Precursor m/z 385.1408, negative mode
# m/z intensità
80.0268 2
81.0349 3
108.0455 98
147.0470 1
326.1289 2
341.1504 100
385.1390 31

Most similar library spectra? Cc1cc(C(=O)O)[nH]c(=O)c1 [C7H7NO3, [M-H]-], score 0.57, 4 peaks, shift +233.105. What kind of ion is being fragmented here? [M-H]-. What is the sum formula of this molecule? C20H22N2O6. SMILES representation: COc1cc2c(cc1OC)C(CC(=O)O)N(C(=O)c1cccc(=O)n1C)CC2. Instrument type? Bruker timsTOF Pro 2. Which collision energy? stepped 20/40/60 eV. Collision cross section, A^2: 197.6.
